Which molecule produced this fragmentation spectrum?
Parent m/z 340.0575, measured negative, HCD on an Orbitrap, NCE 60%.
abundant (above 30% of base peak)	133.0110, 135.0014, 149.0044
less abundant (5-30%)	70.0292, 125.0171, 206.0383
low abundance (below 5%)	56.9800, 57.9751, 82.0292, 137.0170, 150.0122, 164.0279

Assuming [M-H]-, subtracting the adduct gives 340.0575 + 1.0073 = 341.0648 Da for the neutral.
Formula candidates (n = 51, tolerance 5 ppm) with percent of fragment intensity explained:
C14H13F2N3O3S +0.6 ppm, 100%
C17H15N3OS2 -2.6 ppm, 100%
C11H14F3N3O4S -2.7 ppm, 100%
C9H14ClF2N7OS +3.1 ppm, 100%
C8H14F2N7O2PS +3.6 ppm, 100%
Result: C17H15N3OS2 (-2.6 ppm, RDBE 12). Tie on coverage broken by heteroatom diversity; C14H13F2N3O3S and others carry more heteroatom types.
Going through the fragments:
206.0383 C9H8N3OS-, loss of C8H6S
149.0044 C6H3N3S-, loss of C11H11OS
135.0014 C6H3N2S-, loss of C11H11NOS
133.0110 C8H5S-, loss of C9H9N3OS
70.0292 C3H4NO-, loss of C14H10N2S2
For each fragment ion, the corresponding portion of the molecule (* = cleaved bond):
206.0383 *C(C)(O)CNc1nc2cnccc2s1
149.0044 *Nc1nc2cnccc2s1
135.0014 *c1nc2cnccc2s1
133.0110 *c1cc2ccccc2s1
Assigned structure CC(O)(CNc1nc2cnccc2s1)c1cc2ccccc2s1; molecular formula C17H15N3OS2.
